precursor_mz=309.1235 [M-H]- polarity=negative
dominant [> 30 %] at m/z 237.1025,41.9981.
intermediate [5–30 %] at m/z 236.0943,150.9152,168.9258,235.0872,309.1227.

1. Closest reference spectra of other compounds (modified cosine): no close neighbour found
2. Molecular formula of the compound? C18H18N2O3
3. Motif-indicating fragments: 41.9981 = cyanate
4. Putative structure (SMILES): CCOC(=O)c1c(C)[nH]c(C=C2C(=O)Nc3ccccc32)c1C
5. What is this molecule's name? VEGF Receptor 2 Kinase Inhibitor I
6. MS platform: Orbitrap ID-X
7. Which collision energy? NCE 45
